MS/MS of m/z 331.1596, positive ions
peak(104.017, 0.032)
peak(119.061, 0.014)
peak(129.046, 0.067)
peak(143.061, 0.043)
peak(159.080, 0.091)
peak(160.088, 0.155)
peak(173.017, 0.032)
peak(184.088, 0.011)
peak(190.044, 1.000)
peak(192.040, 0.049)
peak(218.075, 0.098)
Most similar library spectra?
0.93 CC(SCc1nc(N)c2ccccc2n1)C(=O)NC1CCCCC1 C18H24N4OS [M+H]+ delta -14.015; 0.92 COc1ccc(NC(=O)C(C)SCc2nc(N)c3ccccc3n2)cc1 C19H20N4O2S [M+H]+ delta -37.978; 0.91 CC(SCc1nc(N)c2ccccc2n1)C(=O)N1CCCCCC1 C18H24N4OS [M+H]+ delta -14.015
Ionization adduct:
[M+H]+
Anyone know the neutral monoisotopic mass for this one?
330.1514
Determine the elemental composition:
C17H22N4OS
Interpreted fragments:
218.075 C11H12N3S+, 190.044 C9H8N3S+, 173.017 C9H5N2S+, 160.088 C9H10N3+, 143.061 C9H7N2+, 129.046 C8H5N2+, 104.017 C3H6NOS+
Connectivity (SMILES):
CC(SCc1nc(N)c2ccccc2n1)C(=O)NC1CCCC1
State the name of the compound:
2-{[(4-aminoquinazolin-2-yl)methyl]sulfanyl}-N-cyclopentylpropanamide
Instrument:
Bruker timsTOF Pro 2
Collision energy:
40 eV
Collision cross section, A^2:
181.7
